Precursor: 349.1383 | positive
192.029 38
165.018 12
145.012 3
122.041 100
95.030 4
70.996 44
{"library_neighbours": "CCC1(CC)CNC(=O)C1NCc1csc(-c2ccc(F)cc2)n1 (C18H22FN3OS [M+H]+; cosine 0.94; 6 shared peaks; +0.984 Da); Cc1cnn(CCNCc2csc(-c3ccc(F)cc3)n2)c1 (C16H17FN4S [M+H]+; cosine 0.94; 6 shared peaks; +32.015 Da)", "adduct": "[M+H]+", "candidate_formulas": "C18H21FN2O2S (+0.7 ppm), C10H17F5N6O2 (-6.6 ppm), C10H18ClFN10O (-7.9 ppm), C11H21F4N4O2P (-8.0 ppm); 83 CHNOPSFCl formulas within 10 ppm", "formula": "C18H21FN2O2S", "fragments": "192.029 C10H7FNS+, 95.030 C6H4F+", "smiles": "CC1CCC(C(=O)O)C(C)N1Cc1csc(-c2ccc(F)cc2)n1", "instrument": "Bruker timsTOF Pro 2", "collision_energy": "60 eV", "ccs": "179.5"}
